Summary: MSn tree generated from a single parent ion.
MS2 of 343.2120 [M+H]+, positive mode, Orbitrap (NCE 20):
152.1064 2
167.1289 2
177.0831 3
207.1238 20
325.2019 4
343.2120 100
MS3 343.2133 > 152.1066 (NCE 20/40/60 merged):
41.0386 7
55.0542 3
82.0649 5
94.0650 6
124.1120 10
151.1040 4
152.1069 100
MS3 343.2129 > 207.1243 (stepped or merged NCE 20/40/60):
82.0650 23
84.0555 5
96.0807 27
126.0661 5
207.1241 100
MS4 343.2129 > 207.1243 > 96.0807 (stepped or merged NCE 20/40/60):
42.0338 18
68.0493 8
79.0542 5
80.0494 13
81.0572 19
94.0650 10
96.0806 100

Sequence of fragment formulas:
C19H27N4O2+ -(C9H12O)-> C10H15N4O+ -(C4H5N3O)-> C6H10N+
{"formula": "C19H26N4O2", "smiles": "CC(C)c1cccc(OCC(=O)N2CCC(c3nncn3C)CC2)c1", "name": "1-[4-(4-methyl-4H-1,2,4-triazol-3-yl)piperidin-1-yl]-2-[3-(propan-2-yl)phenoxy]ethan-1-one"}
